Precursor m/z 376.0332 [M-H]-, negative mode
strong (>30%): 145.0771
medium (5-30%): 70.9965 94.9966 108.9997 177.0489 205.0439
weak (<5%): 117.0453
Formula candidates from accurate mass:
C17H13ClFN3O2S (+1.0 ppm), C23H5F2N3O (+1.1 ppm), C11H17F2NO7S2 (-2.6 ppm); 170 CHNOPSFCl formulas within 10 ppm
Write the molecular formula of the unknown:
C17H13ClFN3O2S
Inferred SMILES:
Cc1c(C(=O)Nc2ccc(F)c(Cl)c2)sc2nc3n(c(=O)c12)CCC3
Instrument:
Bruker timsTOF Pro 2
Collision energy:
60 eV
Collision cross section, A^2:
189.2
